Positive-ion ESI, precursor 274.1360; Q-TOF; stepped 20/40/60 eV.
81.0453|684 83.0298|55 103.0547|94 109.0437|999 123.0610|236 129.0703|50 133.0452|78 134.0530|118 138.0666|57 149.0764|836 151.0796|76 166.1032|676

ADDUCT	[M+H]+
NEUTRAL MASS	273.1277
CANDIDATE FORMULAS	C7H18ClF2N7 (+2.5 ppm), C15H16FN3O (+3.6 ppm), C9H18F3N3O3 (-4.8 ppm), C11H22ClF2NO2 (-7.3 ppm), C12H20FN3OS (-8.7 ppm); 15 CHNOPSFCl formulas within 10 ppm
FORMULA	C15H16FN3O
SMILES	CC1(c2ccc(F)cc2)CC1NC(=O)Cc1ccn[nH]1
